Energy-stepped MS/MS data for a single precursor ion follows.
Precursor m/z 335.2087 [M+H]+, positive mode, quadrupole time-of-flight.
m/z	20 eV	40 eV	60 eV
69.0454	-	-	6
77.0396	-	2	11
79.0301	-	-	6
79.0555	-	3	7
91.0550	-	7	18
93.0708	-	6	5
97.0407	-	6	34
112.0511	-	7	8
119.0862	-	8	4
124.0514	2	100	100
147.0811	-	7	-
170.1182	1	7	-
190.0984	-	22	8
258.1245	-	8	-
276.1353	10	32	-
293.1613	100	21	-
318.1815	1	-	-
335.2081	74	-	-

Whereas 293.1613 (C14H21N4O3+) is the most intense fragment under gentle conditions, 124.0514 (C5H6N3O+) prevails under harsh ones.
FORMULA: C17H26N4O3
SMILES: CC(C)Oc1nccnc1N1CCC(C2OCCC2C(N)=O)CC1
